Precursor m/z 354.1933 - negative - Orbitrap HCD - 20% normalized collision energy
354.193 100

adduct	[M-H]-
neutral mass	355.2008
formula	C19H25N5O2
